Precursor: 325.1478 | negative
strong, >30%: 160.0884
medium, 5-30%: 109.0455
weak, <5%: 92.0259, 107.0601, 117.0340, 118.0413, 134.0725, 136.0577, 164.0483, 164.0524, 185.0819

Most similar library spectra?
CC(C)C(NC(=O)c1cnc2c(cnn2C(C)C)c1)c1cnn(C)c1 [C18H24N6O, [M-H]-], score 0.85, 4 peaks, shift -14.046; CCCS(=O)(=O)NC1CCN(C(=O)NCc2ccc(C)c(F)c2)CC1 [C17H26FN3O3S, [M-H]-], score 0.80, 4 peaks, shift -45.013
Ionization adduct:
[M-H]-
Mass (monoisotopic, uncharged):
326.1543
What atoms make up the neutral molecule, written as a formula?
C18H19FN4O
For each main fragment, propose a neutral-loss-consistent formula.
160.0884 C9H10N3-, 109.0455 C7H6F-
Functional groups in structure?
amide; benzene ring; pyridine; pyrazole; aryl fluoride
Tentative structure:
CC(C)n1ncc2cc(C(=O)NCCc3ccc(F)cc3)cnc21
Which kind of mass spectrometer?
Bruker timsTOF Pro 2
Energy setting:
40 eV
Collision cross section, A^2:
186.8
